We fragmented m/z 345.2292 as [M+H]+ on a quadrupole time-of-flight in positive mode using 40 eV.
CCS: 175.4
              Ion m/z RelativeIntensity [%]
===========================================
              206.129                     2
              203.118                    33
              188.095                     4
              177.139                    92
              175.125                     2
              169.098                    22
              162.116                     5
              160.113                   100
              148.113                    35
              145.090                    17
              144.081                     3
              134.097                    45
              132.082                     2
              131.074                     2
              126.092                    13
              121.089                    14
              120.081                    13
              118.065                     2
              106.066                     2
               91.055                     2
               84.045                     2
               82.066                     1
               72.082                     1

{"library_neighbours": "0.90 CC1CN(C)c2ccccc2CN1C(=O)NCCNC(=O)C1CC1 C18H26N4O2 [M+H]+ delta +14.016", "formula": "C19H28N4O2", "fragments": "203.118 C12H15N2O+; 177.139 C11H17N2+; 160.113 C11H14N+; 148.113 C10H14N+; 134.097 C9H12N+", "groups": "lactam, aniline nitrogen, urea, benzene ring", "smiles": "CC1CN(C)c2ccccc2CN1C(=O)NCC1CCN(C)C(=O)C1"}
